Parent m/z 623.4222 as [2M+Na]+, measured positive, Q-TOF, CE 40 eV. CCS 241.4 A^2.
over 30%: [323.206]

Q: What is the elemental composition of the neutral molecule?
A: C14H28N4O3
Q: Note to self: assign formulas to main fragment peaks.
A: 323.206 C14H28N4NaO3+
Q: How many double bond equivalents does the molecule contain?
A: 3
